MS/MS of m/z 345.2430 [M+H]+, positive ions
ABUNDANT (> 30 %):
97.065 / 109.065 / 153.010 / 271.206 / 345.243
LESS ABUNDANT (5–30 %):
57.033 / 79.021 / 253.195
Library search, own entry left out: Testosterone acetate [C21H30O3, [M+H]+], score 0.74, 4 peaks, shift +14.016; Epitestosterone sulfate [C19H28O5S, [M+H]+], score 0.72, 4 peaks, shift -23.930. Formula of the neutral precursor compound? C22H32O3. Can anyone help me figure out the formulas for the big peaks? 271.206 C19H27O+, 109.065 C7H9O+, 97.065 C6H9O+. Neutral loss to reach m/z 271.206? C3H6O2. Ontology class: Lipids and lipid-like molecules > Steroids and steroid derivatives > Steroid esters. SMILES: C1CC2C(CCC3(C)C(OC(=O)CC)CCC23)C2(C)CCC(=O)C=C12. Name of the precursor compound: testosterone propionate. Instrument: Orbitrap ID-X. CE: 20% (normalized).
